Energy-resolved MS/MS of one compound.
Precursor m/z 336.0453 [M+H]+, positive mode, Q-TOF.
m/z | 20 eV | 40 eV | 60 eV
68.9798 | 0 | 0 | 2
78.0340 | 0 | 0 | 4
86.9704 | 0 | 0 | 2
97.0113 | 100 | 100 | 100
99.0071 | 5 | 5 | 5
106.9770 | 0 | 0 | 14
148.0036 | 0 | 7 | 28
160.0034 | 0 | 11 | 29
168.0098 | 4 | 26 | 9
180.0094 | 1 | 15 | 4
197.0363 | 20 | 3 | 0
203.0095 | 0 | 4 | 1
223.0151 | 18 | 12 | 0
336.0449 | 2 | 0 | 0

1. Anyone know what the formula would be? C12H12F3N3OS2
2. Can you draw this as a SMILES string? O=C(NCCc1nc(C(F)(F)F)cs1)NCc1cccs1
